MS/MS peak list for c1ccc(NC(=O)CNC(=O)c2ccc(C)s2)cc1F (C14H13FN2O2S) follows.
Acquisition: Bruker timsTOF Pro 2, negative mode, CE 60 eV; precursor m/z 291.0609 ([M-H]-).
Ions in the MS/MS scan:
90.0352:45.9 = C6H4N-
97.0122:25.2 = C5H5S-
110.0418:100.0 = C6H5FN-
